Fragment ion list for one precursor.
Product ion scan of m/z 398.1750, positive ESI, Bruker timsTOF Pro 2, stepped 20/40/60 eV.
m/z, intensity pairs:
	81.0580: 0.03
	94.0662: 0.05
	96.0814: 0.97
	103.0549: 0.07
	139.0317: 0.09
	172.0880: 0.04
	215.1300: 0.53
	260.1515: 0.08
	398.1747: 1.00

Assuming [M+H]+, subtracting the adduct gives 398.1750 - 1.0073 = 397.1677 Da for the neutral.
Elemental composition C21H24ClN5O (+2.0 ppm, RDBE 12), picked from 100 formulas within 10 ppm.
Taking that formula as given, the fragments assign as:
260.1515 C13H18N5O+, loss of C8H7Cl
215.1300 C12H15N4+, loss of C9H10ClNO
139.0317 C8H8Cl+, loss of C13H17N5O
103.0549 C8H7+, loss of C13H18ClN5O
96.0814 C6H10N+, loss of C15H15ClN4O
94.0662 C6H8N+, loss of C15H17ClN4O
Here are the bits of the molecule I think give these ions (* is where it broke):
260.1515 *NC(=O)CN1CCC(c2nnc3ccccn23)CC1
215.1300 *CN1CCC(c2nnc3ccccn23)CC1
139.0317 *C(C)c1ccccc1Cl
103.0549 *c1ccccc1C(*)C
What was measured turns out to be CC(NC(=O)CN1CCC(c2nnc3ccccn23)CC1)c1ccccc1Cl, i.e. C21H24ClN5O.
